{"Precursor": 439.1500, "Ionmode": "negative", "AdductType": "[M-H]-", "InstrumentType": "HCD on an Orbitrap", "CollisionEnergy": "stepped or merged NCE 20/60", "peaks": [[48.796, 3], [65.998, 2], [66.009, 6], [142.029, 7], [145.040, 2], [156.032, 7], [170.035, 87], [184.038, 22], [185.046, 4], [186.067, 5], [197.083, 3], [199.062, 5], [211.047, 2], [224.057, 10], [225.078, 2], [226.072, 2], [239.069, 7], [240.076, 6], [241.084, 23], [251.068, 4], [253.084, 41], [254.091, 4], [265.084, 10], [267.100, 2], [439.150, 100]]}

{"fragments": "224.057 C11H6N5O-, 184.038 C9H5F3N-", "formula": "C22H19F3N6O", "smiles": "Cn1c(-c2n[nH]c(=O)c3ccccc23)nnc1N1CCC(c2ccc(C(F)(F)F)cc2)C1"}
